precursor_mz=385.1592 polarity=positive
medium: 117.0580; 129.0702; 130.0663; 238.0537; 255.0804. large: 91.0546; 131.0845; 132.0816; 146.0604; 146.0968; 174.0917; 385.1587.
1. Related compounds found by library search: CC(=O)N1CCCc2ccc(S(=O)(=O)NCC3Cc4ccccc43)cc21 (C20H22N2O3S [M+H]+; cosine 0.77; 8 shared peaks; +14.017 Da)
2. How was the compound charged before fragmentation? [M+H]+
3. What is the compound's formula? C21H24N2O3S
4. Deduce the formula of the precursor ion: C21H25N2O3S+
5. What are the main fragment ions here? 238.0537 C11H12NO3S+; 174.0917 C11H12NO+; 146.0968 C10H12N+; 146.0604 C9H8NO+; 132.0816 C9H10N+; 131.0845 C10H11+; 117.0580 C8H7N+; 91.0546 C7H7+
6. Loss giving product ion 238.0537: C10H13N
7. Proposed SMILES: CC(=O)N1CCCc2ccc(S(=O)(=O)N3Cc4ccccc4CC3C)cc21
8. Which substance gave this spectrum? 1-{7-[(3-methyl-1,2,3,4-tetrahydroisoquinolin-2-yl)sulfonyl]-1,2,3,4-tetrahydroquinolin-1-yl}ethan-1-one
9. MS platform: Bruker timsTOF Pro 2
10. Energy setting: stepped 20/40/60 eV
11. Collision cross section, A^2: 186.3
